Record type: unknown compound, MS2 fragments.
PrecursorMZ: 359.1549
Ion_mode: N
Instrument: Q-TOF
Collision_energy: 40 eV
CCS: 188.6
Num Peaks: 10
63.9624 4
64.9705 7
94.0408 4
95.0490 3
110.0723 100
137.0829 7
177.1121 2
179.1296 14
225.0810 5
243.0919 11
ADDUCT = [M-H]-
FORMULA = C18H24N4O2S
SMILES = CC(C)c1nc2n(n1)CCCC2NS(=O)(=O)C1Cc2ccccc2C1
